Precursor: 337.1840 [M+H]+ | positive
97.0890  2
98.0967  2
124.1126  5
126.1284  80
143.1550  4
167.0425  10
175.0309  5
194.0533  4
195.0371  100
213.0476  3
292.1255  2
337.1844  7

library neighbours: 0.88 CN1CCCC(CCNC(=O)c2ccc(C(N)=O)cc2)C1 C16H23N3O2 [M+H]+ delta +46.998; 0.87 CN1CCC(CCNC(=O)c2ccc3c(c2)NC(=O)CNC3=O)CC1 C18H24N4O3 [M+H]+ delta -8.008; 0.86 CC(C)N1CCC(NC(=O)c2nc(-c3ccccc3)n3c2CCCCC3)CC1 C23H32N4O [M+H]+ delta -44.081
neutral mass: 336.1762
formula: C17H22F2N4O
fragments: 213.0476 C12H6FN2O+, 195.0371 C9H5F2N2O+, 194.0533 C9H6F2N3+, 175.0309 C9H4FN2O+, 167.0425 C8H5F2N2+, 143.1550 C8H19N2+, 126.1284 C8H16N+, 124.1126 C8H14N+
smiles: FC(F)c1nc2c(C(=O)NCC3CCN(CC)CC3)cccc2[nH]1
instrument: Bruker timsTOF Pro 2
collision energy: 40 eV
ccs: 179.6
